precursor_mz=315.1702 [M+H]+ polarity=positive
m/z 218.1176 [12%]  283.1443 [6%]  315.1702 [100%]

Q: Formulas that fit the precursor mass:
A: C18H22N2O3 (-0.4 ppm), C8H20F2N8O3 (+0.9 ppm), C10H26N4O5S (+1.7 ppm), C14H26F3O2P (+2.1 ppm), C11H19FN8O2 (+4.5 ppm); 17 CHNOPSFCl formulas within 5 ppm
Q: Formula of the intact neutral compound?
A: C18H22N2O3
Q: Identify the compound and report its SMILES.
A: COC1CCN(c2ccc(C(=O)NCc3ccco3)cc2)CC1
Q: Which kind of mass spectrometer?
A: Orbitrap ID-X
Q: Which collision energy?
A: NCE 20%
